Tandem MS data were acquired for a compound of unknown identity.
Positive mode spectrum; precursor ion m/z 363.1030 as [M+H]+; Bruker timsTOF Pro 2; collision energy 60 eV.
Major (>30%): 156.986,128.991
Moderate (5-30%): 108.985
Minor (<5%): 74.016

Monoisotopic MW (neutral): 362.0946. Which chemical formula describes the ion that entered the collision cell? C17H17ClFN4O2+. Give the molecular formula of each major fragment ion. 156.986 C7H3ClFO+, 128.991 C6H3ClF+, 108.985 C6H2Cl+. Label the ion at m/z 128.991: C6H3ClF+. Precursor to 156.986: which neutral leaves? C10H14N4O. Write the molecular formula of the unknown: C17H16ClFN4O2. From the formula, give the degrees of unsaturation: 11. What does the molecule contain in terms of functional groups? amide, aniline nitrogen, benzene ring, pyridine, piperazine, aryl fluoride, aryl chloride. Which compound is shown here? 6-[4-(2-chloro-4-fluorobenzoyl)piperazin-1-yl]pyridine-3-carboxamide. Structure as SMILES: NC(=O)c1ccc(N2CCN(C(=O)c3ccc(F)cc3Cl)CC2)nc1.
